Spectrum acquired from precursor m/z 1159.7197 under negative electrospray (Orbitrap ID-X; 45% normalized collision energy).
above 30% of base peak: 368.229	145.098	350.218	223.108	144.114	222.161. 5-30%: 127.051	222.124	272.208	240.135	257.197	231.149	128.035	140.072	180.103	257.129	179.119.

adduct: [M-H]-
neutral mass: 1160.7281
formula: C55H96N14O13
name: Gap19
smiles: C(N)CCCC(NC(=O)C(CCCCN)NC(=O)C(NC(=O)C(CCC(=O)O)NC(=O)C(NC(=O)C(CCC(N)=O)NC(=O)C(N)CCCCN)C(C)CC)C(C)CC)C(=O)NC(Cc1ccccc1)C(=O)NC(CCCCN)C(=O)O
